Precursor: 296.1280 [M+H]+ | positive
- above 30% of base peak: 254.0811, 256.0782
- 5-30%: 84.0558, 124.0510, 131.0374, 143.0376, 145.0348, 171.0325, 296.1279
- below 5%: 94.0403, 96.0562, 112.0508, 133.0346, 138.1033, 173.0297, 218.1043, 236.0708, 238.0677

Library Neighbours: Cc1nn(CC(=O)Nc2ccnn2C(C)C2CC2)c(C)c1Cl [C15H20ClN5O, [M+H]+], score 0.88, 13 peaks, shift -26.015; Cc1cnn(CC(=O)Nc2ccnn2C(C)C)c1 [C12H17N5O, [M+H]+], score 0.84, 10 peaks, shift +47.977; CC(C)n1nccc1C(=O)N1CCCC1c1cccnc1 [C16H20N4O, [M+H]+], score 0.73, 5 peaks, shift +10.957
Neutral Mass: 295.1200
Formula: C13H18ClN5O
Precursor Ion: C13H19ClN5O+
Fragments: 254.0811 C10H13ClN5O+, 171.0325 C7H8ClN2O+, 143.0376 C6H8ClN2+, 124.0510 C5H6N3O+, 84.0558 C3H6N3+
Neutral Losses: C3H6 (propene) to 254.0811
Name: 2-(4-chloro-3,5-dimethyl-1H-pyrazol-1-yl)-N-[1-(propan-2-yl)-1H-pyrazol-5-yl]acetamide
Smiles: Cc1nn(CC(=O)Nc2ccnn2C(C)C)c(C)c1Cl
Instrument: Bruker timsTOF Pro 2
Collision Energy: 20 eV
Ccs: 168.0
